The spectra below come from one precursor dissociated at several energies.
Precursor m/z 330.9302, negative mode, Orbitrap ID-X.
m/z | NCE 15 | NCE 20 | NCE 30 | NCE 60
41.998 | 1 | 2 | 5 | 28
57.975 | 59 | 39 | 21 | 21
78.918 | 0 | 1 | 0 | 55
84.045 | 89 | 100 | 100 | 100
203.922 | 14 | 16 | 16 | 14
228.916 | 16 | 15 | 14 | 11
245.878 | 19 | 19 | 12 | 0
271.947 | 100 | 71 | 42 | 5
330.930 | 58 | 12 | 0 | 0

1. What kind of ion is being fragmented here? [M-H]-
2. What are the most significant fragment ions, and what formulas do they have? 245.878 C7H2BrClNS-; 203.922 C6H4BrClN-; 84.045 C4H6NO-; 78.918 Br-; 57.975 CNS-; 41.998 CNO-
3. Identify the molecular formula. C11H10BrClN2OS
4. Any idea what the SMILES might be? O=C(NC(=S)Nc1ccc(Br)c(Cl)c1)C1CC1
